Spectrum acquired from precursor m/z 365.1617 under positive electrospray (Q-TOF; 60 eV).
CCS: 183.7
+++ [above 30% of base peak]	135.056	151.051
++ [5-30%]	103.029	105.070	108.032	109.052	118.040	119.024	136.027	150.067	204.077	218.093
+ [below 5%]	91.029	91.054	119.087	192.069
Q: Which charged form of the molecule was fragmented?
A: [M+H]+
Q: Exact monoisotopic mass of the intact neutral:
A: 364.1535
Q: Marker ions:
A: 91.054 = benzyl/tropylium
Q: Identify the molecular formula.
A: C20H20N4O3
Q: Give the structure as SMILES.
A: COc1cc(-c2noc(C3CC(=O)N(CCc4ccccc4)C3)n2)ccn1
